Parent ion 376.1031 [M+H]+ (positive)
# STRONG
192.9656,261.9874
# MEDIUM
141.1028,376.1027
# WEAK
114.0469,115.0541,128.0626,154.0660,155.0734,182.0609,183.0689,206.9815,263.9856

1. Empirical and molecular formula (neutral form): C18H22BrN3O
2. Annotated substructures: amide; secondary amine; benzene ring; pyrrolidine; aryl bromide
3. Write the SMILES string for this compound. CNCC1CCN(C(=O)c2ccc(-c3cccc(Br)c3)n2C)C1
4. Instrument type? Bruker timsTOF Pro 2
5. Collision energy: stepped 20/40/60 eV
6. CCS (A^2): 188.9
